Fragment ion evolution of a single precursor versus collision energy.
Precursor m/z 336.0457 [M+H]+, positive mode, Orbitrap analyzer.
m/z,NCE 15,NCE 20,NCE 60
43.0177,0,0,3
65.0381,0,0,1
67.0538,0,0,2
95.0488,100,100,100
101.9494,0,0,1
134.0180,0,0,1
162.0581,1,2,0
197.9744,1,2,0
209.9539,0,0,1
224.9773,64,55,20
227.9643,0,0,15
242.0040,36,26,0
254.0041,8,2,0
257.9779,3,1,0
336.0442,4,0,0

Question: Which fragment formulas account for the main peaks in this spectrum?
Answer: 242.0040 C10H9ClNO2S+, 224.9773 C10H6ClO2S+, 95.0488 C6H7O+
Question: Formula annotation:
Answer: C16H14ClNO3S
Question: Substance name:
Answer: 5-chloro-3-methoxy-N-[(5-methylfuran-2-yl)methyl]-1-benzothiophene-2-carboxamide
Question: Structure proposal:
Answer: COc1c(C(=O)NCc2ccc(C)o2)sc2ccc(Cl)cc12
